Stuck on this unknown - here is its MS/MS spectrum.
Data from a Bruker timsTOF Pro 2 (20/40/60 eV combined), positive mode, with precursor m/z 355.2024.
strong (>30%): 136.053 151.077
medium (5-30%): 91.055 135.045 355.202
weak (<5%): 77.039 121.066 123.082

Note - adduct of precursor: [M+H]+. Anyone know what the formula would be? C21H26N2O3. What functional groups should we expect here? amide; methoxy; secondary amine; benzene ring; pyrrolidine. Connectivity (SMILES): COc1cccc(CNC2CCN(C(=O)Cc3ccccc3)C2)c1OC.
